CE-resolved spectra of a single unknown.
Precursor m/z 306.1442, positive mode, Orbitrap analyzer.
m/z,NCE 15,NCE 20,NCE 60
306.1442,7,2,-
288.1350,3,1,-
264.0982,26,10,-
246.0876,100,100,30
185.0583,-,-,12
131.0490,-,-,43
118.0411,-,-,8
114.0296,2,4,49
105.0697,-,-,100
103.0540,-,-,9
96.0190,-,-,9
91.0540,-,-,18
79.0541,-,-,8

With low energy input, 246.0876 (C12H12N3O3+) is the prominent product ion; with high energy input, 105.0697 (C8H9+) is.
ADDUCT: [M+H]+
FORMULA: C15H19N3O4
SMILES: COc1ccccc1C(O)Cn1cnc(C(=O)OC(C)C)n1
